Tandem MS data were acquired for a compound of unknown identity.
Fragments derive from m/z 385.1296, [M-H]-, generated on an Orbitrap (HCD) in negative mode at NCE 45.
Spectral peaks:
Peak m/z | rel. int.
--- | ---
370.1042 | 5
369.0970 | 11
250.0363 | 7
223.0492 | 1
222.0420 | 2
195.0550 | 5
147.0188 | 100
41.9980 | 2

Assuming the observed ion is [M-H]-, M is 385.1296 + 1.0073 = 386.1369 Da.
5 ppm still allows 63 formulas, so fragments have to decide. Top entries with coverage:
C16H19N8O2P 0.0 ppm, 100%
C12H16F2N10O3 -1.6 ppm, 100%
C22H18N4O3 -2.6 ppm, 100%
Tie-break: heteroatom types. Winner C22H18N4O3 (-2.6 ppm, RDBE 16); runner-up C16H19N8O2P needs more element kinds.
Top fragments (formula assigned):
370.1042 C21H14N4O3-, loss of a methyl radical (CH3)
369.0970 C21H13N4O3-, loss of CH4
250.0363 C14H6N2O3-, loss of C8H11N2
195.0550 C12H7N2O-, loss of C10H10N2O2
147.0188 C7H3N2O2-, loss of C15H14N2O
Which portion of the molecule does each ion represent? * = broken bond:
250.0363 *C(=O)c1cccc(N2C(=O)c3cccnc3C2=O)c1
147.0188 *N1C(=O)c2cccnc2C1=O
Output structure CN(C)c1ccc(NC(=O)c2cccc(N3C(=O)c4cccnc4C3=O)c2)cc1, formula C22H18N4O3.
